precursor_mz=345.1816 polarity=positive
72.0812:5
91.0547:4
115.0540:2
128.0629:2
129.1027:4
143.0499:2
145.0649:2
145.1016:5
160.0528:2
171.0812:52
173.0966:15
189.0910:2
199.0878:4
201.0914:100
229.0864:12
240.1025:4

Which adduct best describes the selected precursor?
[M+H]+
Suggest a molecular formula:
C19H24N2O4
Assign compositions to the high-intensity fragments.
229.0864 C14H13O3+, 201.0914 C13H13O2+, 173.0966 C12H13O+, 171.0812 C12H11O+, 72.0812 C4H10N+
What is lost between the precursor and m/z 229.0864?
C5H12N2O
Output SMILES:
CCCNC(=O)CNC(=O)COc1ccc2oc3c(c2c1)CCCC3
Compound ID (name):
2-{8-oxatricyclo[7.4.0.0,2,7]trideca-1(9),2,4,6-tetraen-4-yloxy}-N-[(propylcarbamoyl)methyl]acetamide
Instrument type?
Bruker timsTOF Pro 2
Energy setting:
40 eV
Collision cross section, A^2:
195.3
